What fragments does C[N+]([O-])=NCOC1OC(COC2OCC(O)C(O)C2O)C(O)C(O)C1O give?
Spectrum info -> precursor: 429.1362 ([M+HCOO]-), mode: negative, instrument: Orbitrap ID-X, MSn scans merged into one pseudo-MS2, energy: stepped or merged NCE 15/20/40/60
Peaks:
Ion m/z = 429.1358 311.0975 293.0869 221.0658 191.0551 161.0447 149.0447 131.0343 119.0343 113.0241 101.0242 89.0241 85.0294 83.0137 73.0293 71.0136 59.0136 57.0344 55.0188 44.9977
height = 86 819 101 51 126 163 1000 316 79 82 385 470 298 49 170 501 873 102 89 379
